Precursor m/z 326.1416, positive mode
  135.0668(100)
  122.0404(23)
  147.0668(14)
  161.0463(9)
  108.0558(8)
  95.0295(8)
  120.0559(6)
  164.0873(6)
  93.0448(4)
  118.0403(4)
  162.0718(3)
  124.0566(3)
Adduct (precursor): [M+H]+
Exact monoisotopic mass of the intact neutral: 325.1339
Which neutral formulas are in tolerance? C17H16FN5O (+1.3 ppm), C14H17F2N5O2 (-2.2 ppm), C11H18F3N5O3 (-5.7 ppm); 40 CHNOPSFCl formulas within 10 ppm
Write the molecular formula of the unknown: C17H16FN5O
Peak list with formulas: 161.0463 C7H5N4O+; 147.0668 C7H7N4+; 135.0668 C6H7N4+; 122.0404 C7H5FN+; 95.0295 C6H4F+
Structure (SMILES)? O=C(Nc1nc2cnccc2[nH]1)C1CCN(c2ccccc2F)C1
Identity: 1-(2-fluorophenyl)-N-{1H-imidazo[4,5-c]pyridin-2-yl}pyrrolidine-3-carboxamide
Instrument: Bruker timsTOF Pro 2
CE: 60 eV
CCS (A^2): 179.9
